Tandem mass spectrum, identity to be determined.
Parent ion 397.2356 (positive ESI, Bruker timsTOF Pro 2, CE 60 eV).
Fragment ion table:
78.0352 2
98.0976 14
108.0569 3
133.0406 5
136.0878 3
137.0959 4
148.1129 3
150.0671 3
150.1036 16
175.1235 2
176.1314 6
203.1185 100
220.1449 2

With [M+H]+ as the ion type, we get M = 397.2356 - 1.0073 = 396.2283.
Accurate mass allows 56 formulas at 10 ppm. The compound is C21H28N6O2 (+2.4 ppm, 11 rings plus double bonds).
Fragment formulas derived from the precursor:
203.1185 C12H15N2O+, loss of C9H14N4O
176.1314 C11H16N2+, loss of C10H13N4O2
150.1036 C8H12N3+, loss of C13H17N3O2
133.0406 C7H5N2O+, loss of C14H24N4O
98.0976 C6H12N+, loss of C15H17N5O2
Assign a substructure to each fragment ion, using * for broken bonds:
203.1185 *C(=O)c1ccc(N2CCC(C)CC2)nc1
176.1314 *c1ccc(N2CCC(C)CC2)nc1
98.0976 *N1CCC(C)CC1
Our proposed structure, CC1CCN(c2ccc(C(=O)NC3CCCN(c4ccnn4C)C3=O)cn2)CC1, matches the formula C21H28N6O2.
